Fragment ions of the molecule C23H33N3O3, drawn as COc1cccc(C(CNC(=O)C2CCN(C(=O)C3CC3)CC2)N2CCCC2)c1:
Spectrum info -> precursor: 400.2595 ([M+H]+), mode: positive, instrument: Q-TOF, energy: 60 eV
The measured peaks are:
strong (>30%): 84.0810 112.0763
medium (5-30%): 69.0337 72.0808 94.0657 150.0926
weak (<5%): 67.0547 82.0652 110.0603 118.0665 152.1071
Ion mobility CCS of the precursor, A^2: 190.9
